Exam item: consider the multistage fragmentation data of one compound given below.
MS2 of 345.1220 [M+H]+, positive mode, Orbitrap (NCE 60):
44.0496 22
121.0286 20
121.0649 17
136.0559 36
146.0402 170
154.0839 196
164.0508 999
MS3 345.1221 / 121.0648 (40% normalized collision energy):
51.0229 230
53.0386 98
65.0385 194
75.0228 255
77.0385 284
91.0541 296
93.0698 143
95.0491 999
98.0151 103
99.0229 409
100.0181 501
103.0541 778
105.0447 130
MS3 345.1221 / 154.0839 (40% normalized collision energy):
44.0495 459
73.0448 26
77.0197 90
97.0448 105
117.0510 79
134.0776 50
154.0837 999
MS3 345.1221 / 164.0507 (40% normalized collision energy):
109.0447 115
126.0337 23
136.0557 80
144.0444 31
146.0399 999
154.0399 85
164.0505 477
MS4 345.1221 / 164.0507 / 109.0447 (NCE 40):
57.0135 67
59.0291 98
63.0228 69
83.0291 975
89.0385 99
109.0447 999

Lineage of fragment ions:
C16H17F4N2O2+, minus C8H8F4N2O gives C8H9O+
C16H17F4N2O2+, minus C10H6FNO2 gives C6H11F3N+
C16H17F4N2O2+, minus C7H10F3NO gives C9H7FNO+, minus C2HNO gives C7H6F+
Question: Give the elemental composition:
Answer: C16H16F4N2O2
Question: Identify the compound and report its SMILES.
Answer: O=C1Nc2ccc(F)cc2C1CC(=O)N1CCCC(C(F)(F)F)C1
